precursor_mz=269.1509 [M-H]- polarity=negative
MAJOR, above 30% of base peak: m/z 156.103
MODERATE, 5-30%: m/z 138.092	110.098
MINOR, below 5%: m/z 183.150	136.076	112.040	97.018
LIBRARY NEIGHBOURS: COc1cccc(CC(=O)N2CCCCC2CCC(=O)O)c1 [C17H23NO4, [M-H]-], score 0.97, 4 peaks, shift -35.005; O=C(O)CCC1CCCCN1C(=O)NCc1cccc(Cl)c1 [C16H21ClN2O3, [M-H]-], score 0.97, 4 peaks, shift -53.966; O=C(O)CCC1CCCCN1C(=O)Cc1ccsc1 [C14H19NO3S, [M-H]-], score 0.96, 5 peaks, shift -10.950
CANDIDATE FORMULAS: C13H22N2O4 (+0.8 ppm), C14H23FN2S (+5.8 ppm), C13H22F4O (-9.3 ppm), C11H21F3N2O2 (+9.9 ppm); 13 CHNOPSFCl formulas within 10 ppm
FORMULA: C13H22N2O4
FRAGMENTS: 183.150 C10H19N2O-; 156.103 C8H14NO2-; 138.092 C8H12NO-; 112.040 C5H6NO2-; 110.098 C7H12N-
SMILES: C1CCCC(CCC(=O)O)N1C(=O)CN(C)C(C)=O
INSTRUMENT: Bruker timsTOF Pro 2
COLLISION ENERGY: 40 eV
CCS: 167.3
